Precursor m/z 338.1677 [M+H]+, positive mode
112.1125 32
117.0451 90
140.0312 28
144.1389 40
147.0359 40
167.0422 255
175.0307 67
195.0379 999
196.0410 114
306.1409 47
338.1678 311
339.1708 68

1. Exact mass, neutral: 337.1602
2. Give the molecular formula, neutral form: C17H21F2N3O2
3. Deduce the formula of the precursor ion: C17H22F2N3O2+
4. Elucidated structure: COC1CCN(C(=O)c2ccc3[nH]c(C(F)F)nc3c2)CC1(C)C
5. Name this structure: 2-(difluoromethyl)-5-(4-methoxy-3,3-dimethylpiperidine-1-carbonyl)-1H-1,3-benzodiazole
6. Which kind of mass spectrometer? Bruker timsTOF Pro 2
7. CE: 20/40/60 eV combined
8. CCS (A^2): 180.8
